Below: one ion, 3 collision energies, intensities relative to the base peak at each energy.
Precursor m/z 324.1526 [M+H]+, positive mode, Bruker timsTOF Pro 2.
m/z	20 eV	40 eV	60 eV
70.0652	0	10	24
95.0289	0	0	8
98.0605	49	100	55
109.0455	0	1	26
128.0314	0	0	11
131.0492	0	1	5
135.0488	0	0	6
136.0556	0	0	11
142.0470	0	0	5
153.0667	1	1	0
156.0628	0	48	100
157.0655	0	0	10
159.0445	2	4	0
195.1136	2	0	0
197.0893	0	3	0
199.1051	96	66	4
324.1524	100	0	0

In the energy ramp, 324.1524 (C16H20F2N3O2+) starts as the base peak and 156.0628 (C8H8F2N+) ends as it.
Proposed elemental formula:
C16H19F2N3O2
Structure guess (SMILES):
C1CN(C(=O)C2CCCC(=O)N2)CCN1c1c(F)cccc1F
